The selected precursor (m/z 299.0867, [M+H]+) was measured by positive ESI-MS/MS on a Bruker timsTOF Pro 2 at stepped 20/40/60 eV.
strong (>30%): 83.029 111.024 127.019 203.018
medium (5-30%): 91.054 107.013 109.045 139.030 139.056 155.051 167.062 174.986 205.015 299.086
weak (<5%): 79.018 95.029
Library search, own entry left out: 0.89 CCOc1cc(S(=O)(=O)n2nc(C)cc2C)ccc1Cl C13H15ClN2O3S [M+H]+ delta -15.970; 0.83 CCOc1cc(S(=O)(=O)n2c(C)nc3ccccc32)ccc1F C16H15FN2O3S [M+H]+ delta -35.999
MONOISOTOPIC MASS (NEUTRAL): 298.0787
Formula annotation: C13H15FN2O3S
What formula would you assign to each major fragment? 203.018 C8H8FO3S+, 111.024 C6H4FO+, 83.029 C5H4F+
Hallmark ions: 109.045 = fluorobenzyl
Functional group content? benzene ring, pyrazole, aryl fluoride
Compound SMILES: C(C)Oc1cc(S(=O)(=O)n2nc(C)cc2C)ccc1F
Molecule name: 1-(3-ethoxy-4-fluorobenzenesulfonyl)-3,5-dimethyl-1H-pyrazole
